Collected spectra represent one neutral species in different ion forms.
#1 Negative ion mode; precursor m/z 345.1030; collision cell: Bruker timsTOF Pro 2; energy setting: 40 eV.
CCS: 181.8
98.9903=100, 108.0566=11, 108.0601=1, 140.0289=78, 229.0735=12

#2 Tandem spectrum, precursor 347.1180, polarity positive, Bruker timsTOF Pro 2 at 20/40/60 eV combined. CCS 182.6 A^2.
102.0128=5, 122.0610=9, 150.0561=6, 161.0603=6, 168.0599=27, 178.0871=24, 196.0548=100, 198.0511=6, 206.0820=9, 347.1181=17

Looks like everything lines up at 346.1103 from 345.1030 as [M-H]-; 346.1107 from 347.1180 as [M+H]+ neutral.
- What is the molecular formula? C16H18N4O3S
- Write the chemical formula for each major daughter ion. from the [M-H]- precursor, 140.0289 C5H6N3S-, 108.0566 C5H6N3-
- Putative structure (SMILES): CC(Sc1nncn1C1CC1)C(=O)Nc1ccc2c(c1)OCCO2
